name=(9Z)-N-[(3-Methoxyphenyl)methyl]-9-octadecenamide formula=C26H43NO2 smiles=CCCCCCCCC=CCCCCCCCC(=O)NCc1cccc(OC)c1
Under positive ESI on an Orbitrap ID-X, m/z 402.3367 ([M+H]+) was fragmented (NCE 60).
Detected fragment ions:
-----
(121.0643 | 100) = C8H9O+
(91.0538 | 19) = C7H7+
(95.0489 | 3) = C6H7O+
-----
